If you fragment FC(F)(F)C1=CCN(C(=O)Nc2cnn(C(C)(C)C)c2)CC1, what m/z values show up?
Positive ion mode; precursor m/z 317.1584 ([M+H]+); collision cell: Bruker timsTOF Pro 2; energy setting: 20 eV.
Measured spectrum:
[261.097, 100] = C10H12F3N4O+, [110.035, 7] = C4H4N3O+, [152.069, 6] = C6H9F3N+, [317.159, 4] = C14H20F3N4O+
